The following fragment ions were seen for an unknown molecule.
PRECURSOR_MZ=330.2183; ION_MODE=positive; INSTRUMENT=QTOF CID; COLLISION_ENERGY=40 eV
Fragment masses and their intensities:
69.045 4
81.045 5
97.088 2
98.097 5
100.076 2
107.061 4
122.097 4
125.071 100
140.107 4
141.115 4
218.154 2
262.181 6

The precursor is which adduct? [M+H]+. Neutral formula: C19H27N3O2. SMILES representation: Cc1ccc(C)c(OC2CCN(CC(O)Cn3cccn3)CC2)c1. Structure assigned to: 1-[4-(2,5-dimethylphenoxy)piperidin-1-yl]-3-(1H-pyrazol-1-yl)propan-2-ol.
